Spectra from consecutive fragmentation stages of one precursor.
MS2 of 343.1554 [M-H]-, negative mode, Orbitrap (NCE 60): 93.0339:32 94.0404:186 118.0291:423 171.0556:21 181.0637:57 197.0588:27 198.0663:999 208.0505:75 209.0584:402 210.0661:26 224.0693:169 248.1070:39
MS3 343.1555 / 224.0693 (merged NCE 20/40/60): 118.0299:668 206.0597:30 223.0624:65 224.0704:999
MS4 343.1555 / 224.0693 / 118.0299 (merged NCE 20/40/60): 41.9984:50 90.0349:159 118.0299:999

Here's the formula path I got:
C21H19N4O-, minus C9H11 gives C12H8N4O-
Formula	C21H20N4O
Smiles	c1cncc2nc(-c3ccccc3O)c(Nc3c(C)cccc3CC)n12
